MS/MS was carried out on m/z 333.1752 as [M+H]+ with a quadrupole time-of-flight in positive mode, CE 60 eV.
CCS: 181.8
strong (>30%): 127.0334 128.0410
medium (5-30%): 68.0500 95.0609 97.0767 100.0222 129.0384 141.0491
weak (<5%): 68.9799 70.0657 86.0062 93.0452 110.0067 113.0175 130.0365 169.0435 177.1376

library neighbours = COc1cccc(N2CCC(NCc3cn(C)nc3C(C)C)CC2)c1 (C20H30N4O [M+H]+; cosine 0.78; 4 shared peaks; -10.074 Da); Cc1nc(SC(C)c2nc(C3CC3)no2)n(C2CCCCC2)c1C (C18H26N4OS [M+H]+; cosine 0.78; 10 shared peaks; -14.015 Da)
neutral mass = 332.1671
formula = C17H24N4OS
rdbe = 8
smiles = o1nc(C2CC2)nc1CSc1nc(C)c(C)n1C1CCCCC1
